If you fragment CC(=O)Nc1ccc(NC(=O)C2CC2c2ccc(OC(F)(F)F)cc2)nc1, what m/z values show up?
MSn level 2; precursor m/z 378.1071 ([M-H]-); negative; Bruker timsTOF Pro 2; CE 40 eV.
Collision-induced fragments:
84.991 100
108.057 52
134.036 21
141.034 5
150.068 49
176.046 2
201.054 3
227.033 100
336.097 61
378.108 6
